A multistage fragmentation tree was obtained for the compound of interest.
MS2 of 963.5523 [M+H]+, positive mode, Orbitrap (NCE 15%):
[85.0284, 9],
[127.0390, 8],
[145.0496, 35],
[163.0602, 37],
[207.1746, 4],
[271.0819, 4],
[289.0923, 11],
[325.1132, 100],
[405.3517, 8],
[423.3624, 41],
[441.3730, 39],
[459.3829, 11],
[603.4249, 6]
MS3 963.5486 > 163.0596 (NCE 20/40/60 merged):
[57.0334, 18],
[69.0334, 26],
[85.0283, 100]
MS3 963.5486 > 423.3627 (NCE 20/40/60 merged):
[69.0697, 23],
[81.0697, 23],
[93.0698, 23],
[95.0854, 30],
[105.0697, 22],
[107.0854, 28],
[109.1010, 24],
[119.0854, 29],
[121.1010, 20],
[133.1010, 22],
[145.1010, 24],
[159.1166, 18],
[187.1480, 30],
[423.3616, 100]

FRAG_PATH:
C48H83O19+ -(C42H72O14)-> C6H11O5+
C48H83O19+ -(C18H36O18)-> C30H47O+
Formula	C48H82O19
Smiles	CC(CCC(OC1OC(COC2OC(CO)C(O)C(O)C2O)C(O)C(O)C1OC1OC(CO)C(O)C(O)C1O)C(C)(C)O)C1CCC2(C)C3CC=C4C(CCC(O)C4(C)C)C3(C)C(O)CC12C
Name	Mogroside III A1
